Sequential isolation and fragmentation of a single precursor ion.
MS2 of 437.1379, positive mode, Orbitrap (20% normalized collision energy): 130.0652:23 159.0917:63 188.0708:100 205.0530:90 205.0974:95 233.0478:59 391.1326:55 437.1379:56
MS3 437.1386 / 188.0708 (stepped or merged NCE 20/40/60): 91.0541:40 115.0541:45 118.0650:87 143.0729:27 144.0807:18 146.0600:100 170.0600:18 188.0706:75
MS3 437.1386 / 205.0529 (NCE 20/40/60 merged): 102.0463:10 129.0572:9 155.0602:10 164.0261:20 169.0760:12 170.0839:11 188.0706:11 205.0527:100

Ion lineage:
C23H22ClN4O3+, minus C12H12ClN3O gives C11H10NO2+
C23H22ClN4O3+, minus C12H12N2O3 gives C11H10ClN2+
Adduct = [M+H]+
Formula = C23H21ClN4O3
Smiles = Cc1[nH]nc(-c2ccc(Cl)cc2)c1CC(=O)NC(Cc1c[nH]c2ccccc12)C(=O)O
